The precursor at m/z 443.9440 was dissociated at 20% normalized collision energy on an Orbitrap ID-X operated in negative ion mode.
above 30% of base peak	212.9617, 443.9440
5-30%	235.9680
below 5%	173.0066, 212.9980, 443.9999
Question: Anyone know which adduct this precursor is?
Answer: [M-H]-
Question: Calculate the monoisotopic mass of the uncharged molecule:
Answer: 444.9525
Question: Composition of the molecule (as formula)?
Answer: C16H10Cl2FN3O3S2
Question: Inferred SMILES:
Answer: c1(F)ccccc1CS(=O)(=O)c1nnc(NC(=O)c2ccc(Cl)cc2Cl)s1
